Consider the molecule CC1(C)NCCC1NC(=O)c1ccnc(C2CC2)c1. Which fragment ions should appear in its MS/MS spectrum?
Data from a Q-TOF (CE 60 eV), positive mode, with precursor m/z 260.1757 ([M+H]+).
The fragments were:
idx,m/z,Relative intensity,assignment
1,146.0606,8,C9H8NO+
2,118.0655,49,C8H8N+
3,117.0584,9,C8H7N+
4,98.0965,10,C6H12N+
5,92.0500,6,C6H6N+
6,91.0545,100,
7,82.0655,12,C5H8N+
8,65.0393,22,C5H5+
CCS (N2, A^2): 169.2
